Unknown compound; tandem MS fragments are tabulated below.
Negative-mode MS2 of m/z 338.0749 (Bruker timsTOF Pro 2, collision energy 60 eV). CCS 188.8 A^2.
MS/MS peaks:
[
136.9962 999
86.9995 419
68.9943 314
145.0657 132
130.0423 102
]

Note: [M-H]- assumed; M = 338.0749 + 1.0073 = 339.0822 Da.
Accurate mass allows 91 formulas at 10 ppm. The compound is C15H12F3N3O3 (-2.7 ppm, 10 rings plus double bonds).
How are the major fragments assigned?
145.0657 C10H9O-, loss of C5H2F3N3O2
136.9962 C3F3N2O-, loss of C12H11NO2
130.0423 C4H5FN3O-, loss of C11H6F2O2
68.9943 CF3-, loss of C14H11N3O3
Fragment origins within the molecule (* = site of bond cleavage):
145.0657 *c1coc2ccc(CC)cc12
136.9962 *c1noc(C(F)(F)F)n1
68.9943 *C(F)(F)F
Hence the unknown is N(Cc1noc(C(F)(F)F)n1)C(=O)c1coc2ccc(CC)cc12, corresponding to C15H12F3N3O3.
